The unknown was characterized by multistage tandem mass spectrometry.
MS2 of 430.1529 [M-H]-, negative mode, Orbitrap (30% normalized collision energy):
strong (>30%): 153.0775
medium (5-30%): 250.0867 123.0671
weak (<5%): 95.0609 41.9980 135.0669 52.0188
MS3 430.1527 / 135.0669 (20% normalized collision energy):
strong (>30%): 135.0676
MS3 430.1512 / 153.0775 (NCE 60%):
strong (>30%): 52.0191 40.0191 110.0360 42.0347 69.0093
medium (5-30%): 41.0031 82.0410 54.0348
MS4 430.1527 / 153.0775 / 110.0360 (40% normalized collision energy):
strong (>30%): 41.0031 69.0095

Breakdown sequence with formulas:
C23H20N5O4-, minus C17H11NO3 gives C6H9N4O-, minus C2H5N gives C4H4N3O-
Proposed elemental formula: C23H21N5O4
Annotated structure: COC(=O)c1cccc(C#Cc2cccc(NC(=O)N3CCn4nnc(CO)c4C3)c2)c1
